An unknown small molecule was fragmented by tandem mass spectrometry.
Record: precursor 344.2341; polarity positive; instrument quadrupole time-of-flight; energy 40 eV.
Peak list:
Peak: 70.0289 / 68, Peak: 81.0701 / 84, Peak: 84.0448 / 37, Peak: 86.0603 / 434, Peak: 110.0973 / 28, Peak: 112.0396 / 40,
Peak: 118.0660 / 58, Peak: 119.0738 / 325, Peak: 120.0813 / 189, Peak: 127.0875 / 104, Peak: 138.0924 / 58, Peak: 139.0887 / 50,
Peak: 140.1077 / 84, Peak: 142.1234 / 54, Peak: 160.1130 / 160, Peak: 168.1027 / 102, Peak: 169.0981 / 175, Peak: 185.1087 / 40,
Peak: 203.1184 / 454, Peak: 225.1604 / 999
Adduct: [M+H]+
Precursor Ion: C20H30N3O2+
Formula: C20H29N3O2
Rdbe: 8
Groups: aniline nitrogen, urea, benzene ring, morpholine
Smiles: CC(CNC(=O)N1CCOCC1CC1CC1)N1CCc2ccccc21
